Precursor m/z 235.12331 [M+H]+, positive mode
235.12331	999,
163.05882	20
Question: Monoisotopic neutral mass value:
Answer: 234.1157
Question: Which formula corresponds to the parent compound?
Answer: C16H14N2
Question: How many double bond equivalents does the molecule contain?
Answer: 11
Question: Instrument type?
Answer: Orbitrap ID-X
Question: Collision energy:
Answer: 20% (normalized)
